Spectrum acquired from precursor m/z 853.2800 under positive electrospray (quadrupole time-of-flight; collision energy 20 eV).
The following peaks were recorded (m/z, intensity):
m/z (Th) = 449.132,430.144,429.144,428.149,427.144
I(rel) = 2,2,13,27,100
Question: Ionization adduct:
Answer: [2M+H]+
Question: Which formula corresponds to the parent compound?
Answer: C21H22N4O4S
